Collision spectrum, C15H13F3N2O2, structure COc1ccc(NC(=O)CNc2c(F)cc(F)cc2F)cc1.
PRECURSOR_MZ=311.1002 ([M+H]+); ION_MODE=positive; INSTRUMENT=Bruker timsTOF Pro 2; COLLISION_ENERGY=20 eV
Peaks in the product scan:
(160.0492, 1000)
(160.0373, 947)
(137.0748, 118)
(255.0680, 48)
(232.0500, 21)
CCS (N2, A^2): 247.1
